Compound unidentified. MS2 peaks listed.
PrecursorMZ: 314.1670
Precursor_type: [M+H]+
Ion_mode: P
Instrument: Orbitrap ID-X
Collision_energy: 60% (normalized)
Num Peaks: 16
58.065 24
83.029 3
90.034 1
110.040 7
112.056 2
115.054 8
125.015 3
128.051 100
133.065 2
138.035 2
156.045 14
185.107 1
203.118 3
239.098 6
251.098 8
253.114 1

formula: C18H20FN3O
smiles: CCN1CCc2c(cccc2NC(=O)c2ccc(F)c(C)n2)C1
